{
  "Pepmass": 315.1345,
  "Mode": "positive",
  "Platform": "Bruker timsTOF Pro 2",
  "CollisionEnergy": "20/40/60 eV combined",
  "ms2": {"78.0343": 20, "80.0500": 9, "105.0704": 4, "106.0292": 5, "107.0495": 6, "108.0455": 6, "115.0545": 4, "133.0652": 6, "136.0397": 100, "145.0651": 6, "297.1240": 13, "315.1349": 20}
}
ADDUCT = [M+H]+
NEUTRAL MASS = 314.1267
NEUTRAL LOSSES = H2O (water) to 297.1240
FORMULA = C17H18N2O4
GROUPS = amide, alcohol, methoxy, benzene ring, pyridine
SMILES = COc1ncccc1C(=O)NC1(CO)COc2ccccc2C1
